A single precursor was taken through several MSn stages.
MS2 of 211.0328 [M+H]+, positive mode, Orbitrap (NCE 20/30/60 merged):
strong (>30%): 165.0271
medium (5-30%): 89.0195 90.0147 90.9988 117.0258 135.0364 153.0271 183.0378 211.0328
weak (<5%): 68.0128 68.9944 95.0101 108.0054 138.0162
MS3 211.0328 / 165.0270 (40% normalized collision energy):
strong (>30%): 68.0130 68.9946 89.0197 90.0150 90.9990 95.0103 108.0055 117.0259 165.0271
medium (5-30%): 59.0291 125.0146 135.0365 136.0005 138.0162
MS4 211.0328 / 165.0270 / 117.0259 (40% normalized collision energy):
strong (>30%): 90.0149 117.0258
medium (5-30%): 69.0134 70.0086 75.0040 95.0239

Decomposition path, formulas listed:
C6H6F3N2O3+, minus CH2O2 gives C5H4F3N2O+, minus CHFO gives C4H3F2N2+
Top-ranked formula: C6H5F3N2O3
Elucidated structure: N1=C(C(F)(F)F)CC(=O)N1CC(=O)O
